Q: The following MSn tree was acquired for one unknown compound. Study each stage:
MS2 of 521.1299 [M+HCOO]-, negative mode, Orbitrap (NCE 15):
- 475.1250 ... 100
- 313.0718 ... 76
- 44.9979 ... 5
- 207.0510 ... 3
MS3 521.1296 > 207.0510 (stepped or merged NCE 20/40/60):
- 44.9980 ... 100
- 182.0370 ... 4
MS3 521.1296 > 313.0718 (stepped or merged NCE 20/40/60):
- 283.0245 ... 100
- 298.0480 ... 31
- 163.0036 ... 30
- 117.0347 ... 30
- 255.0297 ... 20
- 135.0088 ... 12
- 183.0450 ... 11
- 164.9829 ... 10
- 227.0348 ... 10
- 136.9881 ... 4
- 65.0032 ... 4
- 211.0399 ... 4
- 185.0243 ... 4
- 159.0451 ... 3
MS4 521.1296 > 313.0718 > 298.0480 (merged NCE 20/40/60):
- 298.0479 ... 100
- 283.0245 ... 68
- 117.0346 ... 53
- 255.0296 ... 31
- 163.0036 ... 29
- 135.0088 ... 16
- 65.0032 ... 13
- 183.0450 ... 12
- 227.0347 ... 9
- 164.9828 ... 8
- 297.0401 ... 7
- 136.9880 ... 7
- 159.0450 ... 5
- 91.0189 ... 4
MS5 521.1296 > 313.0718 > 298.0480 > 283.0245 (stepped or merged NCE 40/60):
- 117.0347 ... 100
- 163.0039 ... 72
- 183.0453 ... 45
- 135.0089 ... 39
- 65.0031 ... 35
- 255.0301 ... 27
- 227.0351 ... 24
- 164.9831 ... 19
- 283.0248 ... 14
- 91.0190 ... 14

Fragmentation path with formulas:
C24H25O13- -(C7H12O7)-> C17H13O6- -(CH3)-> C16H10O6- -(CH3)-> C15H7O6-
formula: C23H24O11
name: linaroside
smiles: COc1ccc(-c2cc(=O)c3c(O)c(OC)c(OC4OC(CO)C(O)C(O)C4O)cc3o2)cc1
reported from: Linaria sessilis, Linaria kokanica, Lantana camara and 1 more
